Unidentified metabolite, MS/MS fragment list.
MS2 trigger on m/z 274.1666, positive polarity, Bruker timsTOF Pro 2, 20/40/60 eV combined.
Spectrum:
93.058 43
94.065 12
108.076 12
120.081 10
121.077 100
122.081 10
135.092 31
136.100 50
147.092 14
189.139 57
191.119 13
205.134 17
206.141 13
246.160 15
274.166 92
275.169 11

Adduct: [M+H]+
Formula: C14H19N5O
Smiles: Cc1cc(N2CCCC(O)(Cn3ccnn3)C2)ccn1
